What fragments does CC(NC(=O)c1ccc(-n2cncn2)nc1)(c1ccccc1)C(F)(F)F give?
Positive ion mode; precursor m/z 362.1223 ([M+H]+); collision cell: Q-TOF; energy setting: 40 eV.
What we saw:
{[78.0345,0.04],[109.0454,0.03],[118.0404,0.02],[119.0481,0.05],[120.0560,0.04],[121.0405,0.10],[145.0514,0.02],[146.0352,0.06],[146.0581,0.02],[163.0617,0.69],[173.0576,0.13],[190.0727,0.02],[257.0649,0.10],[315.1059,0.03],[335.1122,1.00],[362.1228,0.09]}
Ion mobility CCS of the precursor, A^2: 192.9
